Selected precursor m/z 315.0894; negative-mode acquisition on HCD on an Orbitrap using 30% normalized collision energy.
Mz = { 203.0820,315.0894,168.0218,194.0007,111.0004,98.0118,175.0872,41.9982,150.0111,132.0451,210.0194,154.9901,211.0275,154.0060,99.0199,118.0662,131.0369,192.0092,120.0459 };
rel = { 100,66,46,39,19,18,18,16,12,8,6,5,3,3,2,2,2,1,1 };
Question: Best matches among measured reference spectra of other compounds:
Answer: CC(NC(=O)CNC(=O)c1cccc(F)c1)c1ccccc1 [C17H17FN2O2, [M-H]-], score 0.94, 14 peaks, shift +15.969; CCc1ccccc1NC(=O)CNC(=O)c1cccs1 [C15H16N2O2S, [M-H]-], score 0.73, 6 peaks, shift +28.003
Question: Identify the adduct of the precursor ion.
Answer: [M-H]-
Question: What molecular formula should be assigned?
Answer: C17H17ClN2O2
Question: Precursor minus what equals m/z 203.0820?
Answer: C6H5Cl
Question: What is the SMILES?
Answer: CC(NC(=O)CNC(=O)c1cccc(Cl)c1)c1ccccc1
